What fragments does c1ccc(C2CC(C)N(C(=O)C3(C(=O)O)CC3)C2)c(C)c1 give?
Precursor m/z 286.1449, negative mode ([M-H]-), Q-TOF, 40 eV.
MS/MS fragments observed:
major:
124.076
moderate:
200.108,145.102,110.060,106.066,97.065,84.044,83.049
minor:
122.060
CCS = 171.7
